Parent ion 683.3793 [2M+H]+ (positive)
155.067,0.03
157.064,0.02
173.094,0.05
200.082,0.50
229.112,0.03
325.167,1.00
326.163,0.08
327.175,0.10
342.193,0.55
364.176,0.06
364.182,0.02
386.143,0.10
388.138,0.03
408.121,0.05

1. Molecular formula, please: C18H23N5O2
2. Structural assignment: Cn1cc(Nc2cccc(C(=O)N(CC(N)=O)C3CCCC3)c2)cn1
3. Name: 2-(N-cyclopentyl-1-{3-[(1-methyl-1H-pyrazol-4-yl)amino]phenyl}formamido)acetamide
4. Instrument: Bruker timsTOF Pro 2
5. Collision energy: 20/40/60 eV combined
6. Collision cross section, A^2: 256.2
